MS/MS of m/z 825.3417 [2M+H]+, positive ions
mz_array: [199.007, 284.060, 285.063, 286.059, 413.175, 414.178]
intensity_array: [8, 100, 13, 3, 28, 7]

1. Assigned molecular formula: C19H28N2O6S
2. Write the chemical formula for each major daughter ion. 284.060 C12H14NO5S+
3. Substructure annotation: amide, methoxy, sulfonamide, benzene ring, morpholine
4. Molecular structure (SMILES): CCC1CN(C(=O)c2cc(S(=O)(=O)N3CCOCC3)ccc2OC)CCCO1
5. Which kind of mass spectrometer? Bruker timsTOF Pro 2
6. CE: 60 eV
7. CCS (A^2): 268.5
